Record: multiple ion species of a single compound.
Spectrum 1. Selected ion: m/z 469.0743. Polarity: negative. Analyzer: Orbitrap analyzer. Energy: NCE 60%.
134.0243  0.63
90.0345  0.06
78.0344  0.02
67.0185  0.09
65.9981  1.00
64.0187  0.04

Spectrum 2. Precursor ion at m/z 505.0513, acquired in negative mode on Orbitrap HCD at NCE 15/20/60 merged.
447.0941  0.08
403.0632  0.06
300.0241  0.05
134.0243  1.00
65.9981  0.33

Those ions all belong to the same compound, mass 470.0816 from 469.0743 as [M-H]-; 470.0819 from 505.0513 as [M+Cl]-.
Formula	C20H12F6N4O3
Fragments	from the [M+Cl]- precursor, 403.0632 C16H9F6N4O2-, 134.0243 C7H4NO2-, 65.9981 C3NO-
Smiles	FC(F)(F)c1ccc(Cn2cc(NC(=O)c3cc(-c4ccco4)on3)cn2)c(C(F)(F)F)c1
Name	Ceapin-A7
